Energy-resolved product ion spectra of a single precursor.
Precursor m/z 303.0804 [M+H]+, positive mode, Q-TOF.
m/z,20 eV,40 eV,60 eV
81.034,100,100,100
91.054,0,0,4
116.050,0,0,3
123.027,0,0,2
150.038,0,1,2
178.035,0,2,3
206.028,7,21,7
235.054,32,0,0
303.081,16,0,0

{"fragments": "235.054 C11H11N2O2S+, 206.028 C10H8NO2S+, 81.034 C5H5O+", "formula": "C15H14N2O3S", "smiles": "C1CCc2sc3[nH]c(=O)n(Cc4ccco4)c(=O)c3c2C1", "name": "4-[(furan-2-yl)methyl]-8-thia-4,6-diazatricyclo[7.4.0.0,2,7]trideca-1(9),2(7)-diene-3,5-dione"}
